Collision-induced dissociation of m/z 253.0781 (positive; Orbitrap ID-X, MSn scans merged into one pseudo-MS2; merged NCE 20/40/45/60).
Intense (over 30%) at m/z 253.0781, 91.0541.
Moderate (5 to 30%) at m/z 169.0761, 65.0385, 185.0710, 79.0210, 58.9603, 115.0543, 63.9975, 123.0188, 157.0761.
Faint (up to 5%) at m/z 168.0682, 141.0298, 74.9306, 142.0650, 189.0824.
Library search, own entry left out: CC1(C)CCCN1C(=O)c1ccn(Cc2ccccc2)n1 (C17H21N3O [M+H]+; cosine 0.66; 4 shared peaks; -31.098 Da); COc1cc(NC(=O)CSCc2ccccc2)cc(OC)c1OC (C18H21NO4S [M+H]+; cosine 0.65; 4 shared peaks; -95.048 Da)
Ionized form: [M+H]+
Which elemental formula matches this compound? C12H10F2N2O2
The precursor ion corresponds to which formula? C12H11F2N2O2+
Substructures: carboxylic acid; benzene ring; pyrazole
Output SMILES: O=C(O)c1cnn(-c2ccccc2C)c1C(F)F
